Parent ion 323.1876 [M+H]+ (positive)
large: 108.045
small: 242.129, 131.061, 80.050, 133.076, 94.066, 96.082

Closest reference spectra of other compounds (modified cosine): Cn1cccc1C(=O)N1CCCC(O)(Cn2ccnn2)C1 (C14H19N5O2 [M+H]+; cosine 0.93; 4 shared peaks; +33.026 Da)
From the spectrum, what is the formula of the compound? C19H22N4O
Degree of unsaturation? 11
Resolved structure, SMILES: c1cccc2ncn(CC3CCCN(C(=O)c4cccn4C)C3)c12
MS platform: Bruker timsTOF Pro 2
CE: 40 eV
Collision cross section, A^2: 179.6
